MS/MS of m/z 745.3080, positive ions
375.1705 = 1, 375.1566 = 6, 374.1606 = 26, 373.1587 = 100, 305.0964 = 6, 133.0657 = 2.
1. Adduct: [2M+H]+
2. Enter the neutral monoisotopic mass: 372.1508
3. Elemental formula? C20H24N2O3S
4. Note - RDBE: 10
5. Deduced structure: Cc1ccc(C)c(C(=O)Nc2ccc(S(=O)(=O)NC3CCCC3)cc2)c1
6. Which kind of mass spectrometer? Bruker timsTOF Pro 2
7. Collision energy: 20 eV
8. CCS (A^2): 275.7
